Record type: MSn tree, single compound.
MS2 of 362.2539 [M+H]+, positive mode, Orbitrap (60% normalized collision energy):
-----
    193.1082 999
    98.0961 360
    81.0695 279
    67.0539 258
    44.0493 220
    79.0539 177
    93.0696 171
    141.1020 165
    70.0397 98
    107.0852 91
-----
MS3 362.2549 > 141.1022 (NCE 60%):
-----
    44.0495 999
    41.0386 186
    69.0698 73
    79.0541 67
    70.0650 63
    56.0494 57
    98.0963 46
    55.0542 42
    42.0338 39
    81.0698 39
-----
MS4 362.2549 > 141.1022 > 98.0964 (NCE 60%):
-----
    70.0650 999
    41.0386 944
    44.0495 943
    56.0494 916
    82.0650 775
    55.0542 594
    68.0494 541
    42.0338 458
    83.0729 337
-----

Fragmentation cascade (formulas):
C19H32N5O2+ -(C12H19N3O)-> C7H13N2O+ -(CHNO)-> C6H12N+
1. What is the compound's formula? C19H31N5O2
2. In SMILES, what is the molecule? O=C(NC1CCOC2(CCCCC2)C1)N1CCCC(Cn2ccnn2)C1
